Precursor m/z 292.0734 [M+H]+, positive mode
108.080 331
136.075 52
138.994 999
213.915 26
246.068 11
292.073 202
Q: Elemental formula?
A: C15H14ClNO3
Q: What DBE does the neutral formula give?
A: 9
Q: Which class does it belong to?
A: Carbonyl compounds
Q: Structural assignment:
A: Cc1cc(CC(=O)O)n(C)c1C(=O)c1ccc(Cl)cc1
Q: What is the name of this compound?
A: zomepirac
Q: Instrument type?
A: Orbitrap ID-X
Q: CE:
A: NCE 15
